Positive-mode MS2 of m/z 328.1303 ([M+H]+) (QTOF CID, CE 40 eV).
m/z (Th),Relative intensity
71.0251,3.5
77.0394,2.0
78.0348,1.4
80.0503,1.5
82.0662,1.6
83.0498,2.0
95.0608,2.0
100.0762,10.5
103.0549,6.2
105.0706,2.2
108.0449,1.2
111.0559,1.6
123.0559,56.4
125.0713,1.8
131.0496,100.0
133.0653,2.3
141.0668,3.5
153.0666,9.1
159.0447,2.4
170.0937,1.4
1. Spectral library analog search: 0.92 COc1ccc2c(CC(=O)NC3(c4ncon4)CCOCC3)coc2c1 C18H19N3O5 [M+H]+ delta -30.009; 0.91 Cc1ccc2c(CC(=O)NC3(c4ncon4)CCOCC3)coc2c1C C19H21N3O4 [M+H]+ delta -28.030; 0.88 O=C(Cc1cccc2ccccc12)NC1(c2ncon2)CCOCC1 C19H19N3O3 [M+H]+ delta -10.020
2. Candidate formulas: C17H17N3O4 (+3.4 ppm), C12H17F4N3O3 (+7.4 ppm), C11H26N3O2PS2 (+8.0 ppm); 49 CHNOPSFCl formulas within 10 ppm
3. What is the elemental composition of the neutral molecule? C17H17N3O4
4. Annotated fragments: 131.0496 C9H7O+, 123.0559 C6H7N2O+, 100.0762 C5H10NO+
5. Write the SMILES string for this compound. O=C(Cc1coc2ccccc12)NC1(c2ncon2)CCOCC1
